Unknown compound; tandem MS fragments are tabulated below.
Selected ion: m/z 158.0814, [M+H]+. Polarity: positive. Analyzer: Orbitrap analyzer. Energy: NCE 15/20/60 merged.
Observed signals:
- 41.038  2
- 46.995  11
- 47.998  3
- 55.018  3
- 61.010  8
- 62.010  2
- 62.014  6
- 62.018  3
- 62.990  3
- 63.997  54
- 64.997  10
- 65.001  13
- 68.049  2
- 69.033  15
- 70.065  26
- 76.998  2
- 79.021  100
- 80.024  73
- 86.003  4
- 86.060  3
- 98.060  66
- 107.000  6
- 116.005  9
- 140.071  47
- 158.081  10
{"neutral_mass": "157.0739", "precursor_ion": "C7H12NO3+", "fragments": "140.071 C7H10NO2+, 98.060 C5H8NO+, 70.065 C4H8N+", "neutral_losses": "H2O (water) to 140.071; C2H4O2 (acetic acid) to 98.060", "diagnostic_ions": "70.065 = pyrrolinium (proline/pyrrolidine immonium)", "formula": "C7H11NO3", "rdbe": "3", "groups": "carboxylic acid; lactam", "smiles": "O=C(O)CCN1CCCC1=O"}
